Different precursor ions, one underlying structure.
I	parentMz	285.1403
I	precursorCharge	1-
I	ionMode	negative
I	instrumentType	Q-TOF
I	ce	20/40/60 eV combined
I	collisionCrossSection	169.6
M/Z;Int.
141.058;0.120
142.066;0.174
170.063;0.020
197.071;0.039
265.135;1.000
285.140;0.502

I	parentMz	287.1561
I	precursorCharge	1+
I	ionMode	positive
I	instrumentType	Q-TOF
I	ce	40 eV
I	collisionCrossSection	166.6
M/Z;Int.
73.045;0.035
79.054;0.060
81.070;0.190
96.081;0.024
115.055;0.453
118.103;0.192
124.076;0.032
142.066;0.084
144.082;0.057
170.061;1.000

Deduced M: 286.1476 from 285.1403 as [M-H]-; 286.1488 from 287.1561 as [M+H]+.
Formula: C17H19FN2O
Fragments: from the [M+H]+ precursor, 170.061 C11H8NO+, 142.066 C7H9FNO+, 118.103 C6H13FN+, 81.070 C6H9+, 79.054 C6H7+
Smiles: O=C(c1ccc(-c2ccccc2)[nH]1)N1CCCC(CF)C1
